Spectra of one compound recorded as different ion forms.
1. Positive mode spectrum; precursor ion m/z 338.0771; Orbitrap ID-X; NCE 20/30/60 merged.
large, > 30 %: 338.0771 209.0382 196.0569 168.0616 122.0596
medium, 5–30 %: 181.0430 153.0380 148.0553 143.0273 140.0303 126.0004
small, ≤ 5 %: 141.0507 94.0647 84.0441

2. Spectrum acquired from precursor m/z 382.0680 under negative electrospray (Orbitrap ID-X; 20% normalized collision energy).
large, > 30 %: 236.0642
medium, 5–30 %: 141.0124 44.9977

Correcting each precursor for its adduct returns 337.0698 from 338.0771 as [M+H]+; 337.0698 from 382.0680 as [M+HCOO]-.
Candidate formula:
C15H13F2N3O2S
Annotated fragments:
from the [M+HCOO]- precursor, 141.0124 C5H5N2OS-
Connectivity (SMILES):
Cc1cc(=O)n2c(n1)SCC2CC(=O)Nc1ccc(F)c(F)c1
